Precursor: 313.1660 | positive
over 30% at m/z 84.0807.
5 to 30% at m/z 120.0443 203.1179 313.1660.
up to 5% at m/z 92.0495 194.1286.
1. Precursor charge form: [M+H]+
2. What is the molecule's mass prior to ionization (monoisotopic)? 312.1586
3. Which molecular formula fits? C17H20N4O2
4. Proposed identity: 1-[2-(3-CYCLOPROPYL-1,2,4-OXADIAZOL-5-YL)PIPERIDIN-1-YL]-2-(PYRIDIN-3-YL)ETHAN-1-ONE
5. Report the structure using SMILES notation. c1(CC(=O)N2CCCCC2c2nc(C3CC3)no2)cccnc1
6. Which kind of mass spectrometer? Orbitrap ID-X
7. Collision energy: 30% (normalized)
